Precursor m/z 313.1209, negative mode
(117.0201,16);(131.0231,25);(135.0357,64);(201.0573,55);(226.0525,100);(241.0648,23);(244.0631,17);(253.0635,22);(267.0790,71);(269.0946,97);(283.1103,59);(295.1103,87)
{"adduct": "[M-H]-", "formula": "C15H15FN6O", "smiles": "Fc1ccc(Nc2nc(N3CCOCC3)c3[nH]cnc3n2)cc1", "instrument": "Orbitrap ID-X", "collision_energy": "NCE 60%"}
